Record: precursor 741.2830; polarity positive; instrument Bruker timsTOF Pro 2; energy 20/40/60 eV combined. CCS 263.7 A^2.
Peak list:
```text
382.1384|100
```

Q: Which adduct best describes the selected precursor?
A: [2M+Na]+
Q: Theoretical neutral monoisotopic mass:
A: 359.1481
Q: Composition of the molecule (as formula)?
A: C18H21N3O5
